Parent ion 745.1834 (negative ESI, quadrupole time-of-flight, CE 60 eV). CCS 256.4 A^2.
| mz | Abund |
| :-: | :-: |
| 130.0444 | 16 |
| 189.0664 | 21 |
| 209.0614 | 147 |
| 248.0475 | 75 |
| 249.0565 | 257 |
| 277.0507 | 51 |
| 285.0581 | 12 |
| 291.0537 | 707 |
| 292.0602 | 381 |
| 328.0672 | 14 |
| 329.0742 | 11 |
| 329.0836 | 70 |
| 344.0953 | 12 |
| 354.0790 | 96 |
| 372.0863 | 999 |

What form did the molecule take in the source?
[2M-H]-
Assigned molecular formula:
C22H15NO5
Structure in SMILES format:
O=C1c2oc3ccccc3c(=O)c2C(c2cccc(O)c2)N1Cc1ccco1
